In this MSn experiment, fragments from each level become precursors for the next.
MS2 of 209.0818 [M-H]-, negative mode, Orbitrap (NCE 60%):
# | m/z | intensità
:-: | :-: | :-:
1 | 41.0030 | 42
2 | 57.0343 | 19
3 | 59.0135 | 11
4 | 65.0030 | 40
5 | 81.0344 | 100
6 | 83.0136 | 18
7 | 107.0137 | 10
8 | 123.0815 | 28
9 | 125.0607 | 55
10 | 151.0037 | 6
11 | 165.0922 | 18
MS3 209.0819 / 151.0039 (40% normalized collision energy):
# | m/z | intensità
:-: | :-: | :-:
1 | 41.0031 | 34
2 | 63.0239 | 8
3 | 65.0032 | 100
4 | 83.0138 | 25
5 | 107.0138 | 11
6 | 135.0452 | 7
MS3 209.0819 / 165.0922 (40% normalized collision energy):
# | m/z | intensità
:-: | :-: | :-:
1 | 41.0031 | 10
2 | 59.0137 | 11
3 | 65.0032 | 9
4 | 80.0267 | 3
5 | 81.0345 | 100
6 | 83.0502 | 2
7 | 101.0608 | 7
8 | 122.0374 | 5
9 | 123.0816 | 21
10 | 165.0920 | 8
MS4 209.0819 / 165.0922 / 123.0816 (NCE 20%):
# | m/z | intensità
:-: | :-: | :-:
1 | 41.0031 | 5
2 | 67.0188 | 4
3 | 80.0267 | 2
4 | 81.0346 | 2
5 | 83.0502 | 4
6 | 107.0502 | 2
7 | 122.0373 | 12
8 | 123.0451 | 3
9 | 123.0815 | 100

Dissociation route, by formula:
C11H13O4-, minus C4H10 gives C7H3O4-
C11H13O4-, minus CO2 gives C10H13O2-, minus C2H2O gives C8H11O-
What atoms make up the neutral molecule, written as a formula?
C11H14O4
Chemotaxonomic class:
Organic oxygen compounds > Organooxygen compounds > Carbonyl compounds
What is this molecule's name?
phlorisovalerophenone
Write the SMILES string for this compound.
CC(C)CC(=O)c1c(O)cc(O)cc1O
